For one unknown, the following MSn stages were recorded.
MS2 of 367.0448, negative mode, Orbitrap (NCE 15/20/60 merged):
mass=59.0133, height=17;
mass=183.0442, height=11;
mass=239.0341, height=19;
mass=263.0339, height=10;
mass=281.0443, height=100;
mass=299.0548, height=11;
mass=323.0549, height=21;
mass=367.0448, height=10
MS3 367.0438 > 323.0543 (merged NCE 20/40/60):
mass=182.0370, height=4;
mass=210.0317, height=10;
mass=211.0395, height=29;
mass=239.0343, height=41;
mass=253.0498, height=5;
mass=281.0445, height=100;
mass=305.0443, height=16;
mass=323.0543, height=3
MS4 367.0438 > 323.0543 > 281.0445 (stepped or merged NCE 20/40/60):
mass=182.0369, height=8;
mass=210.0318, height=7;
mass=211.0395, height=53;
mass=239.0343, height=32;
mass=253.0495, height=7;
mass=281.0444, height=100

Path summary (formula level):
C19H11O8- -(CO2)-> C18H11O6- -(C2H2O)-> C16H9O5-
Adduct	[M-H]-
Formula	C19H12O8
Class	Anthracenecarboxylic acids and derivatives
Name	Diacerein
Smiles	CC(=O)Oc1cccc2c1C(=O)c1c(OC(C)=O)cc(C(=O)O)cc1C2=O
